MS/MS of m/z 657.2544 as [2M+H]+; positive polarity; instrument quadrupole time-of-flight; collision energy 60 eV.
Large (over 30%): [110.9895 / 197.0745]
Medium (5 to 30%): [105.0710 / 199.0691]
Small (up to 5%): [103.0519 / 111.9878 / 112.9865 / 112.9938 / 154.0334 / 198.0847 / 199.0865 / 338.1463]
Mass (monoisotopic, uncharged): 328.1245. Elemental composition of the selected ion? C36H41N4O4S2+. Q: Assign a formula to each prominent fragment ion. 197.0745 C9H13N2OS+, 110.9895 C5H3OS+, 105.0710 C8H9+. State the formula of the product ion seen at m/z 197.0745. C9H13N2OS+. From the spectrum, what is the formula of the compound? C18H20N2O2S. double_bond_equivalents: 10. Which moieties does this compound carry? amide; benzene ring; piperazine; thiophene. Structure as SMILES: Cc1cccc(CC(=O)N2CCN(C(=O)c3ccsc3)CC2)c1.
